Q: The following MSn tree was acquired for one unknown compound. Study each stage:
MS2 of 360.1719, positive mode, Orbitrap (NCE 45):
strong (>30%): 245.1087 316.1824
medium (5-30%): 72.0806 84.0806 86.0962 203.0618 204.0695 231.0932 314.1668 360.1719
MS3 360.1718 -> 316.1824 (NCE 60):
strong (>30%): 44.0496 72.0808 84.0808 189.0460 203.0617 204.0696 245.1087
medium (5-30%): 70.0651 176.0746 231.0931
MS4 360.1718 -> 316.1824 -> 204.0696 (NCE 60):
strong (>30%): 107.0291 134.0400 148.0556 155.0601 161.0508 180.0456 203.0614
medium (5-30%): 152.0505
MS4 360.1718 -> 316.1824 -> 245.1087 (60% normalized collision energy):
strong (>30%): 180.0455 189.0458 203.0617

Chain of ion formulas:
C19H23FN3O3+ -(CO2)-> C18H23FN3O+ -(C7H14N)-> C11H9FN2O+
C19H23FN3O3+ -(CO2)-> C18H23FN3O+ -(C4H9N)-> C14H14FN2O+
Question: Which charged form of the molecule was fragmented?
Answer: [M+H]+
Question: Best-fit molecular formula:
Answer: C19H22FN3O3
Question: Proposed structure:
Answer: CCN1CCN(c2cc3c(cc2F)c(=O)c(C(=O)O)cn3C2CC2)CC1
Question: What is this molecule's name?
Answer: Enrofloxacin
